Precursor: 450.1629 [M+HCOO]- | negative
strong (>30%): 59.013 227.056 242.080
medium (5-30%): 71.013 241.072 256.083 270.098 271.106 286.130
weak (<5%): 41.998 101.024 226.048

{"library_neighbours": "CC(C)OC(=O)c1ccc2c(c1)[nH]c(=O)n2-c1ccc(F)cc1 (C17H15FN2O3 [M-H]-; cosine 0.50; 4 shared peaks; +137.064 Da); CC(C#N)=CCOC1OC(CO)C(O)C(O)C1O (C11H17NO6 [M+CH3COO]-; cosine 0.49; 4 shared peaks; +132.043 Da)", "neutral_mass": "405.1648", "candidate_formulas": "C16H25F2N5O3S (+0.2 ppm), C18H23N5O6 (-0.3 ppm), C14H27F3N3O5P (+1.6 ppm), C17H18F3N9 (+2.4 ppm); 57 CHNOPSFCl formulas within 5 ppm", "formula": "C18H23N5O6", "class": "Organoheterocyclic compounds > Pteridines and derivatives", "smiles": "c12cc(C)c(N(C)C)cc1n(CC(O)C(O)C(O)CO)c1nc(=O)[nH]c(=O)c-1n2", "name": "Roseoflavin", "instrument": "Orbitrap ID-X", "collision_energy": "60% (normalized)"}
